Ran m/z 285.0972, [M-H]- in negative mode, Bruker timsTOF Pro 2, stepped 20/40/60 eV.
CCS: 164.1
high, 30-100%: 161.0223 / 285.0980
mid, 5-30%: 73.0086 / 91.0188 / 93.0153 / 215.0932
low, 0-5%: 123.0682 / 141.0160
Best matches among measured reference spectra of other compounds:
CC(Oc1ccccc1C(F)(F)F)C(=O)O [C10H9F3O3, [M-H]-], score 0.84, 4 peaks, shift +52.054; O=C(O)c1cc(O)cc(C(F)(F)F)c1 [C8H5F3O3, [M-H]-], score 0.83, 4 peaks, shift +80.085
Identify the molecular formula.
C12H13F3N4O
Precursor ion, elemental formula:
C12H12F3N4O-
Substructures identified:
benzene ring, aryl fluoride
Best-matching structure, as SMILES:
Cc1nc(NCc2ccc(OC(F)F)c(F)c2)n(C)n1
